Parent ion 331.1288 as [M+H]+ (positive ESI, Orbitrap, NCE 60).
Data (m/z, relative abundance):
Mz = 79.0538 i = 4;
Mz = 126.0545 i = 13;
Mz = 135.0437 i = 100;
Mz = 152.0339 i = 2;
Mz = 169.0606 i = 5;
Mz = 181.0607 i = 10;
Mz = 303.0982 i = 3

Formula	C17H18N2O5
Smiles	CCOc1cn(C)c(C(=O)NCc2ccc3c(c2)OCO3)cc1=O
